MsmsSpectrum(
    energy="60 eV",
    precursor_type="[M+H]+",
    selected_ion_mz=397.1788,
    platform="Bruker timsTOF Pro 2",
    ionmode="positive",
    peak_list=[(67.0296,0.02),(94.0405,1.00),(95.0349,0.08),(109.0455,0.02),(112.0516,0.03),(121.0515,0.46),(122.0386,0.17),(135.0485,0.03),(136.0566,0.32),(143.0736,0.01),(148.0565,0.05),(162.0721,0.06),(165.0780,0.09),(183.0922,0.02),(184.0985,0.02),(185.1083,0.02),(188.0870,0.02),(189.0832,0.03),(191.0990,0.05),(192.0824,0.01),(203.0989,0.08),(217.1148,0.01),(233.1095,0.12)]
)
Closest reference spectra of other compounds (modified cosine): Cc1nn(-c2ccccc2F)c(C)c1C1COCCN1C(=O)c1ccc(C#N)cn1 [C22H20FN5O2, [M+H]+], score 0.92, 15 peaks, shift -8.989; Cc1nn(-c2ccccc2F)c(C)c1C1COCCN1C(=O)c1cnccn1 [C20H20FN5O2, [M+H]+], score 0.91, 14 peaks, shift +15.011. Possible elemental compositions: C20H21FN6O2 (+1.3 ppm), C12H22F6N6O2 (+1.7 ppm), C17H25ClN6O3 (+9.7 ppm); 112 CHNOPSFCl formulas within 10 ppm. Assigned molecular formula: C20H21FN6O2. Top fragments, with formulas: 233.1095 C13H14FN2O+, 203.0989 C12H12FN2+, 94.0405 C4H4N3+. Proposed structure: Cc1nn(-c2ccccc2F)c(C)c1C1COCCN1C(=O)c1nccnc1N.
